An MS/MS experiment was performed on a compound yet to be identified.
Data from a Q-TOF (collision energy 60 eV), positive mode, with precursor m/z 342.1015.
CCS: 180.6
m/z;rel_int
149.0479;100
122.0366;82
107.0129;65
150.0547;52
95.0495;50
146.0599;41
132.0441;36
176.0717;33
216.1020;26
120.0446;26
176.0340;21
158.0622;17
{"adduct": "[M+H]+", "neutral_mass": "341.0933", "fragments": "150.0547 C8H8NO2+, 149.0479 C8H7NO2+, 122.0366 C7H6O2+, 107.0129 C6H3O2+, 95.0495 C6H7O+", "formula": "C15H19NO6S", "rdbe": "7", "name": "4-(1-methanesulfonylcyclopentaneamido)-2-methoxybenzoic acid", "smiles": "CS(=O)(=O)C1(C(=O)Nc2ccc(C(=O)O)c(OC)c2)CCCC1"}
